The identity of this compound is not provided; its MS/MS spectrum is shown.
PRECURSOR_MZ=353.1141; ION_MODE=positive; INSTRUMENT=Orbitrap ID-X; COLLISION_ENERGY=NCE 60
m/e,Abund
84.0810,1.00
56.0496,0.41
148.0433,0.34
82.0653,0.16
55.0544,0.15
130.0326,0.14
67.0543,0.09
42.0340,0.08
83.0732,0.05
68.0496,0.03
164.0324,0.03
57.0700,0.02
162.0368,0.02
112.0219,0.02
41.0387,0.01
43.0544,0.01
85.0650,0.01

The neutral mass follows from [M+H]+ as 353.1141 - 1.0073 = 352.1068 Da.
Candidates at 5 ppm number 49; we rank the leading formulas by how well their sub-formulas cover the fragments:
C14H19F3N2O3S -0.1 ppm, 100%
C12H16N8O3S +0.6 ppm, 100%
C8H20F3N6O2PS +2.9 ppm, 100%
C17H21FN2OS2 -3.2 ppm, 100%
C10H21N6O4PS -4.1 ppm, 100%
Equally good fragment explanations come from C14H19F3N2O3S and C12H16N8O3S. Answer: C14H19F3N2O3S, with -0.1 ppm error and RDBE 5.
Which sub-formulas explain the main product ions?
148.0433 C5H10NO2S+, loss of C9H10F3NO
130.0326 C5H8NOS+, loss of C9H12F3NO2
84.0810 C5H10N+, loss of C9H10F3NO3S
83.0732 C5H9N+, loss of C9H11F3NO3S
82.0653 C5H8N+, loss of C9H12F3NO3S
67.0543 C5H7+, loss of C9H13F3N2O3S
56.0496 C3H6N+, loss of C11H14F3NO3S
55.0544 C4H7+, loss of C10H13F3N2O3S
42.0340 C2H4N+, loss of C12H16F3NO3S
These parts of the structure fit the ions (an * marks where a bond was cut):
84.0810 *CC1CCN(*)C1
83.0732 *CC1CCN(*)C1
82.0653 *CC1CCN(*)C1
Hence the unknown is CC(C)S(=O)(=O)N1CCC(COc2cccc(C(F)(F)F)n2)C1, corresponding to C14H19F3N2O3S.
